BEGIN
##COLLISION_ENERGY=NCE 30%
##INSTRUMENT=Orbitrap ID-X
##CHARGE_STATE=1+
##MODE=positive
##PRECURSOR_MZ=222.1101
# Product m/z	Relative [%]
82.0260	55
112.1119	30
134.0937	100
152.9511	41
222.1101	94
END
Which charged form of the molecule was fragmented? [M+Na]+
Molecular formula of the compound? C10H17NO3
Fragment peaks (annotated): 134.0937 C7H13NNa+; 112.1119 C7H14N+; 82.0260 C2H5NNaO+
Compound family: Organic acids and derivatives > Carboxylic acids and derivatives
Structural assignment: CC1CCC(NC(C)=O)(C(=O)O)CC1
